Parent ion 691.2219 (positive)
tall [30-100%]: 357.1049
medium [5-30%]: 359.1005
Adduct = [2M+Na]+
Formula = C17H19FN2O2S
Instrument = Bruker timsTOF Pro 2
Collision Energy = 20 eV
Ccs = 254.8
